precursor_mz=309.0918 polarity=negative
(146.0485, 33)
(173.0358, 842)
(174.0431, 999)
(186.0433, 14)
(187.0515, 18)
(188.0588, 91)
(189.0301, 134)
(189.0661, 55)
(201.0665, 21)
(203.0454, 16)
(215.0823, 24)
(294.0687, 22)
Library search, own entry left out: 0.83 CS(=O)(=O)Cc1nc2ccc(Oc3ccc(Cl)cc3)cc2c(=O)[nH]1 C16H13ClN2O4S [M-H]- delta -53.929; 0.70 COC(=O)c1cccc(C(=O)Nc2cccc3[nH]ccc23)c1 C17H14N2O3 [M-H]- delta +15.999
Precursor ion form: [M-H]-
Possible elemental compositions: C14H18N2O4S (+1.1 ppm), C12H20F2N2OS2 (+1.8 ppm), C6H18Cl2F2N8 (-2.8 ppm), C15H14N6S (-3.2 ppm), C15H19O5P (+6.7 ppm); 56 CHNOPSFCl formulas within 10 ppm
So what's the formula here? C14H18N2O4S
What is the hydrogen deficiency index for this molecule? 7
Report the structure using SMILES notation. CCCCS(=O)(=O)Cc1nc2ccc(OC)cc2c(=O)[nH]1
Library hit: 2-[(butane-1-sulfonyl)methyl]-6-methoxy-3,4-dihydroquinazolin-4-one
MS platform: Bruker timsTOF Pro 2
Which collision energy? 40 eV
Collision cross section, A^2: 172.3
